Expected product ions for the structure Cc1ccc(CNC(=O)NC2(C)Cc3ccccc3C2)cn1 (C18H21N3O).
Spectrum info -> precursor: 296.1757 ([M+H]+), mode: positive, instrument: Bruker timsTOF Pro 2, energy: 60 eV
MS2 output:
Abundant, above 30% of base peak at m/z 107.073 [C7H9N+] 149.072 [C8H9N2O+].
Less abundant, 5-30% at m/z 92.050 [C6H6N+] 94.066 [C6H8N+] 106.066 [C7H8N+].
Low abundance, below 5% at m/z 77.039 [C6H5+] 79.054 [C6H7+] 91.055 [C7H7+] 93.058 [C6H7N+].
CCS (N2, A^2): 173.3
